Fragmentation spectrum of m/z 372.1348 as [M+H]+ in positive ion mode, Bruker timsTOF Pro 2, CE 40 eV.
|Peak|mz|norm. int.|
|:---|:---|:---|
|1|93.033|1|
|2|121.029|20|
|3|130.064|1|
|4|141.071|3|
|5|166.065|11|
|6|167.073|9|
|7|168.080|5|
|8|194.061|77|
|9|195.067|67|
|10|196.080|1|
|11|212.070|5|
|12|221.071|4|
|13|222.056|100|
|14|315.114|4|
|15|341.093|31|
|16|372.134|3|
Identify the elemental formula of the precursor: C22H18N3O3+. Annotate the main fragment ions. 341.093 C21H13N2O3+; 222.056 C14H8NO2+; 195.067 C13H9NO+; 194.061 C13H8NO+; 166.065 C12H8N+. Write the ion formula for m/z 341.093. C21H13N2O3+. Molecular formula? C22H17N3O3. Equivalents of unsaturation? 16. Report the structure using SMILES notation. CNC(=O)c1ccc(NC(=O)c2cc(-c3ccco3)nc3ccccc23)cc1.
